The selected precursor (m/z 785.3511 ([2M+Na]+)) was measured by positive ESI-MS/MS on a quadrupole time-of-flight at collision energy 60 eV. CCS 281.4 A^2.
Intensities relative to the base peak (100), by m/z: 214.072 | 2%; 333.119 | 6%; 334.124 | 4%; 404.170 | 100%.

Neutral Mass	381.1801
Formula	C20H23N5O3
Smiles	C1OCCC1Oc1cc(C)ccc1CNC(=O)c1nc2nc(C)cc(C)n2n1
